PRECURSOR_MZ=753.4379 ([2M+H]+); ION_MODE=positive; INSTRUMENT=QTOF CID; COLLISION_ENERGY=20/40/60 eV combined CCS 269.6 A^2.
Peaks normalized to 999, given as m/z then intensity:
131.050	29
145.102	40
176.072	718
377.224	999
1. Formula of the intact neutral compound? C24H28N2O2
2. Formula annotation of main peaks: 377.224 C24H29N2O2+; 176.072 C10H10NO2+; 145.102 C11H13+
3. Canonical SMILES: Cc1ccccc1C1CC(N(C(=O)c2ccc(CCC(N)=O)cc2)C2CC2)C1
